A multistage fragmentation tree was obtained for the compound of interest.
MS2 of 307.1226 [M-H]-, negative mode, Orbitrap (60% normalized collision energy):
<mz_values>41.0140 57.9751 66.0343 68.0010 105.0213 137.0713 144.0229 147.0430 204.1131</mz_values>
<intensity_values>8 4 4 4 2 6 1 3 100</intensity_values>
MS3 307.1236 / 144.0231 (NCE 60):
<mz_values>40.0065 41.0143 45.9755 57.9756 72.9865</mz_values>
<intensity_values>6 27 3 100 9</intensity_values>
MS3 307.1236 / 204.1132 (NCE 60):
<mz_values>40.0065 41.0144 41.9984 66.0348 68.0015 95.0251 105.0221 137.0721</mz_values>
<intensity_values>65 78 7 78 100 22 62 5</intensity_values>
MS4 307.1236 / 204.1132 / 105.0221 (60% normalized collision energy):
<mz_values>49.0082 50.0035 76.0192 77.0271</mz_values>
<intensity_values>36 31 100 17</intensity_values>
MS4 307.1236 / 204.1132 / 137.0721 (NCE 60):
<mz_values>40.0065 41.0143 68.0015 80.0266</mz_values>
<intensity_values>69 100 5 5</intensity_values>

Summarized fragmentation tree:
C14H19N4O2S-, minus C10H13NO gives C4H6N3OS-
Composition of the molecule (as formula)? C14H20N4O2S. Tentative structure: COCc1nnc(NC(=O)C(CC(C)C)n2cccc2)s1.
